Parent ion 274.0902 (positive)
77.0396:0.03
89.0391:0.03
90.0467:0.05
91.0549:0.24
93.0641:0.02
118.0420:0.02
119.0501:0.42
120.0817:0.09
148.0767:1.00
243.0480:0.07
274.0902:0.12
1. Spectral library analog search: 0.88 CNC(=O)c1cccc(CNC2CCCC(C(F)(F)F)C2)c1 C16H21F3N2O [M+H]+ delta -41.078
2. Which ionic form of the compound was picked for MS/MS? [M+H]+
3. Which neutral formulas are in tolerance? C15H15NO2S (+2.1 ppm), C7H20ClN5S2 (-7.1 ppm), C8H12FN7OS (+7.7 ppm); 27 CHNOPSFCl formulas within 10 ppm
4. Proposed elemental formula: C15H15NO2S
5. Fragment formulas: 243.0480 C14H11O2S+; 148.0767 C9H10NO+; 120.0817 C8H10N+; 119.0501 C8H7O+; 91.0549 C7H7+; 90.0467 C7H6+; 89.0391 C7H5+; 77.0396 C6H5+
6. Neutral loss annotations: CH5N (methylamine) to 243.0480
7. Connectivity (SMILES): c1(C(=O)NC)cccc(CSc2ccccc2O)c1
8. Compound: 3-{[(2-hydroxyphenyl)sulfanyl]methyl}-N-methylbenzamide
9. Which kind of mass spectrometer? Bruker timsTOF Pro 2
10. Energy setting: 20/40/60 eV combined
11. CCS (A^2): 155.9
